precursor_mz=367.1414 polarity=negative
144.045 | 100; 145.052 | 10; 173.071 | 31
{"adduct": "[M+HCOO]-", "formula": "C18H18N4O2", "precursor_ion": "C19H19N4O4-", "smiles": "O=C(NCCc1ccccn1)NCc1cc(-c2ccccc2)on1", "instrument": "Bruker timsTOF Pro 2", "collision_energy": "20 eV", "ccs": "200.0"}
